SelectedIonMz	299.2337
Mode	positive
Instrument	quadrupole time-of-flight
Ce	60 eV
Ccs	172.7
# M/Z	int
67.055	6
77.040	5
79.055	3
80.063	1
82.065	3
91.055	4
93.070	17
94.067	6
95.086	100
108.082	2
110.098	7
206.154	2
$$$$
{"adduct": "[M+H]+", "precursor_ion": "C16H31N2O3+", "formula": "C16H30N2O3", "rdbe": "3", "groups": "amide; alcohol; methoxy; tertiary amine; piperidine", "smiles": "C1CCCC1(CCOC)C(=O)NCC1(O)CCN(C)CC1", "name": "N-[(4-hydroxy-1-methylpiperidin-4-yl)methyl]-1-(2-methoxyethyl)cyclopentane-1-carboxamide"}
